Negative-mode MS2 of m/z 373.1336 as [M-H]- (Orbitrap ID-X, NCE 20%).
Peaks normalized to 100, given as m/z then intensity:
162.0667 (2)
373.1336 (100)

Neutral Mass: 374.1413
Candidate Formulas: C21H18F4N2 (+0.7 ppm), C18H22N4O3S (-1.0 ppm), C11H22N10OS2 (-2.9 ppm), C19H23N2O4P (+3.6 ppm); 50 CHNOPSFCl formulas within 5 ppm
Formula: C18H22N4O3S
Smiles: Cc1c(NC(=O)c2ccc(S(=O)(=O)N3CCCC3)cc2)n[nH]c1C1CC1
